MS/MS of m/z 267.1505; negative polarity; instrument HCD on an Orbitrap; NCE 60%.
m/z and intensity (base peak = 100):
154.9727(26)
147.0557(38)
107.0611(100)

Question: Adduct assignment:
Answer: [M-H]-
Question: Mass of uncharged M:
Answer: 268.1576
Question: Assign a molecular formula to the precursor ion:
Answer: C17H19N2O-
Question: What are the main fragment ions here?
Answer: 147.0557 C8H7N2O-, 107.0611 C6H7N2-
Question: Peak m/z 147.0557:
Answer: C8H7N2O-
Question: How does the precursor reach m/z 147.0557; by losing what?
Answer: C9H12
Question: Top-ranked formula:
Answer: C17H20N2O
Question: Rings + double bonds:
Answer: 9
Question: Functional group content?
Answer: amide; benzene ring; pyridine
Question: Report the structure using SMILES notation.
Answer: Cc1ccncc1NC(=O)CC(C)(C)c1ccccc1
Question: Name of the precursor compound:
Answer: 3-methyl-N-(4-methylpyridin-3-yl)-3-phenylbutanamide
